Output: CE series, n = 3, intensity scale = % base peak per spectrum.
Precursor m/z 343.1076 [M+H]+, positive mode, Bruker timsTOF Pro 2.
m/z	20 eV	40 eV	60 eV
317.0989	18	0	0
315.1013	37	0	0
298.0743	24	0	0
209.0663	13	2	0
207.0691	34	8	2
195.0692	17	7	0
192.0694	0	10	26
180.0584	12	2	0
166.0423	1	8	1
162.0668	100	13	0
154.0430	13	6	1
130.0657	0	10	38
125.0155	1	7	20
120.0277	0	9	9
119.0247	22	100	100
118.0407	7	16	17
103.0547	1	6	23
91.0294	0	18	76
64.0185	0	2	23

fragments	207.0691 C11H12ClN2+; 195.0692 C10H12ClN2+; 180.0584 C10H11ClN+; 154.0430 C8H9ClN+; 130.0657 C9H8N+; 125.0155 C7H6Cl+; 103.0547 C8H7+; 91.0294 C5H3N2+
formula	C16H15ClN6O
smiles	O=C(c1ccc2nnnn2c1)N1CCNC(c2ccc(Cl)cc2)C1
